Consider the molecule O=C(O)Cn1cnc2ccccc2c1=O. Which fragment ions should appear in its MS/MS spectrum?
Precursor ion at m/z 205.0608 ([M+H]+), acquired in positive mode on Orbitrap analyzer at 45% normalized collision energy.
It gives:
mz: [147.055,120.044,148.039,92.049,129.044,132.044,130.028,205.061,131.060,104.049]
intensity: [100.0,10.7,9.9,6.9,6.2,6.1,5.7,5.4,2.7,2.1]
ann: ["C8H7N2O+",null,null,null,"C8H5N2+",null,"C8H4NO+","C10H9N2O3+","C8H7N2+",null]
